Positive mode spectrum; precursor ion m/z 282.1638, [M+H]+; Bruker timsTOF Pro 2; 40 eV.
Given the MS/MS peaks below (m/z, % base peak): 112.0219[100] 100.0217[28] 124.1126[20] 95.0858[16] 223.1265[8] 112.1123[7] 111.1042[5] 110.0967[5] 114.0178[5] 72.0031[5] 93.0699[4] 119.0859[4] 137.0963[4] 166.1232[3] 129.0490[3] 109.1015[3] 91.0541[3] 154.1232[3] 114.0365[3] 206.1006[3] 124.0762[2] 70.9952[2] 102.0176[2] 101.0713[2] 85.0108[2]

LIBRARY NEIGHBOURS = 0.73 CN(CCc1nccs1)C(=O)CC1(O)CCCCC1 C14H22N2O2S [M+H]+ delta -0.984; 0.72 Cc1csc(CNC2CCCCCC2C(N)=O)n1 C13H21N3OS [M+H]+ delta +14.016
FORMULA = C14H23N3OS
FRAGMENTS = 223.1265 C12H19N2S+; 124.1126 C8H14N+; 112.1123 C7H14N+; 112.0219 C5H6NS+; 111.1042 C7H13N+; 110.0967 C7H12N+; 100.0217 C4H6NS+; 95.0858 C7H11+
NAME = 3-cyclohexyl-3-{[(4-methyl-1,3-thiazol-2-yl)methyl]amino}propanamide
SMILES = Cc1csc(CNC(CC(N)=O)C2CCCCC2)n1
